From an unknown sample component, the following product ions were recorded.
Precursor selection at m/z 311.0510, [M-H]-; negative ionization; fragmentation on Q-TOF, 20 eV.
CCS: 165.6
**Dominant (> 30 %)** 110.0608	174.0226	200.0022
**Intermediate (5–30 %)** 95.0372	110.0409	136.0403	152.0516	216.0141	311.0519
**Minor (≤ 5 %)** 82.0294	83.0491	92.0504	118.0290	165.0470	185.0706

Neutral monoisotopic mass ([M-H]-): 311.0510 + 1.0073 = 312.0583 Da
Accurate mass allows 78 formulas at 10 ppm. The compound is C13H13FN2O4S (+0.9 ppm, 8 rings plus double bonds).
Subformula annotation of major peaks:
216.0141 C8H7FNO3S-, loss of C5H5NO
200.0022 C7H6NO4S-, loss of C6H6FN
174.0226 C6H8NO3S-, loss of C7H4FNO
152.0516 C8H7FNO-, loss of C5H5NO3S
110.0409 C6H5FN-, loss of C7H7NO4S
95.0372 C5H5NO-, loss of C8H7FNO3S
92.0504 C6H6N-, loss of C7H6FNO4S
82.0294 C4H4NO-, loss of C9H8FNO3S
Substructures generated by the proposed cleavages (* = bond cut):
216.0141 *S(=O)(=O)CC(=O)Nc1ccccc1F
200.0022 *C(=O)CS(=O)(=O)Cc1cc(C)on1
174.0226 *CS(=O)(=O)Cc1cc(C)on1
152.0516 *CC(=O)Nc1ccccc1F
So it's N(C(=O)CS(=O)(=O)Cc1cc(C)on1)c1ccccc1F, which fits C13H13FN2O4S.
